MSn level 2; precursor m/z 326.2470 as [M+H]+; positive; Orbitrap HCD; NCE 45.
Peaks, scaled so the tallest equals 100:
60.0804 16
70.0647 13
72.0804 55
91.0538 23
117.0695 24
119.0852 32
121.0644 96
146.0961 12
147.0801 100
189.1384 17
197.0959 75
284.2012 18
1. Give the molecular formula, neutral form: C22H31NO
2. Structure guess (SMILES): Cc1ccc(O)c(C(CCN(C(C)C)C(C)C)c2ccccc2)c1
3. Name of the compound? tolterodine
